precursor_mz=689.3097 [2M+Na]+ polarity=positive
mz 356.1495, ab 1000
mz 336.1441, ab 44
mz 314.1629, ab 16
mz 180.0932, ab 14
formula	C16H20FN5O2
precursor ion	C32H40F2N10NaO4+
fragments	356.1495 C16H20FN5NaO2+
smiles	Cc1noc(C)c1C(=O)N(C)CC1CC(F)CN1c1cccnn1
name	N-{[(2S,4S)-4-fluoro-1-(pyridazin-3-yl)pyrrolidin-2-yl]methyl}-N,3,5-trimethyl-1,2-oxazole-4-carboxamide
instrument	Bruker timsTOF Pro 2
collision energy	60 eV
ccs	237.1
